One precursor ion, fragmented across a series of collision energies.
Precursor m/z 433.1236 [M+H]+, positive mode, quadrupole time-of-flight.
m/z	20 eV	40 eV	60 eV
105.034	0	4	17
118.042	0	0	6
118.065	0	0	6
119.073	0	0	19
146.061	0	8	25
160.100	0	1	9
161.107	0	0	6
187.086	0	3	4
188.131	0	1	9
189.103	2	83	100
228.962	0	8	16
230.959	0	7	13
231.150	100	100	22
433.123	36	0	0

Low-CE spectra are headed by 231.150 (C14H19N2O+); high-CE spectra are headed by 189.103 (C11H13N2O+).
Give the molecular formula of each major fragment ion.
231.150 C14H19N2O+, 228.962 C7H6BrN2O2+, 189.103 C11H13N2O+, 146.061 C9H8NO+, 119.073 C8H9N+, 105.034 C7H5O+
Write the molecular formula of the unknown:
C20H25BrN4O2
Molecular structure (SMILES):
c1cc(N2CCN(C(C)C)CC2)ccc1C(=O)Nc1cn(C)cc(Br)c1=O
